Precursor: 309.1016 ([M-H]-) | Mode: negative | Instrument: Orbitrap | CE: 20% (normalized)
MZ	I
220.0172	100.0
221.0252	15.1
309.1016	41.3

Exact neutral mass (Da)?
310.1084
Which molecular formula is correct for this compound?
C15H19ClN2O3
Peak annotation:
220.0172 C11H7ClNO2-
Which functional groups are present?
amide; lactam; benzene ring; morpholine; aryl chloride
Best-matching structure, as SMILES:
CCN1CCOC(CC(=O)Nc2ccc(C)c(Cl)c2)C1=O
